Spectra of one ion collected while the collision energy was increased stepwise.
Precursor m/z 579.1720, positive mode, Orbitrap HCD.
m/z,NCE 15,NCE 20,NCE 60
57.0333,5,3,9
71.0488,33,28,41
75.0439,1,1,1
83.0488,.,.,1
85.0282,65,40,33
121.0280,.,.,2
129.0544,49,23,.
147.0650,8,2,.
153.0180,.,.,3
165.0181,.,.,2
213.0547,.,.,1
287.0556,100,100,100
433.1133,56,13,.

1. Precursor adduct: [M+H]+
2. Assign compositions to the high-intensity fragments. 433.1133 C21H21O10+, 287.0556 C15H11O6+, 129.0544 C6H9O3+, 85.0282 C4H5O2+, 71.0488 C4H7O+
3. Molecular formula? C27H30O14
4. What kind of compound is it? Flavonoid glycosides
5. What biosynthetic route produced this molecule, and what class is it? Shikimates and Phenylpropanoids / Flavonoids
6. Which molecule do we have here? Kaempferitrin
7. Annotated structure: CC1OC(Oc2cc(O)c3c(=O)c(OC4OC(C)C(O)C(O)C4O)c(-c4ccc(O)cc4)oc3c2)C(O)C(O)C1O
8. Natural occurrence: Arabidopsis thaliana, Chenopodiastrum murale, Justicia spicigera, Humulus lupulus and 33 more
